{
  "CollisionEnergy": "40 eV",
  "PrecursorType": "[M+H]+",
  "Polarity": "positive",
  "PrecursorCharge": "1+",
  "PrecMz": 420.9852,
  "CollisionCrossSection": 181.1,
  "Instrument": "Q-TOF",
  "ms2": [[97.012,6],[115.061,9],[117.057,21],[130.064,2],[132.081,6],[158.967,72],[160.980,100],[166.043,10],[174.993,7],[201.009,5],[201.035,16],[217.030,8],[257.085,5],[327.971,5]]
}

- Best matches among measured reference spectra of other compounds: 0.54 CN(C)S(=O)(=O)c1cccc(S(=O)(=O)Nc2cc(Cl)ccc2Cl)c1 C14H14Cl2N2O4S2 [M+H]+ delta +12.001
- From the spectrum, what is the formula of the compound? C15H14Cl2N2O4S2
- Which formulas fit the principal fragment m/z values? 97.012 C5H5S+
- Precursor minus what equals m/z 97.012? C10H10Cl2N2O4S
- Output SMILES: O=S(=O)(Nc1cc(Cl)ccc1Cl)c1cccc(S(=O)(=O)NC2CC2)c1
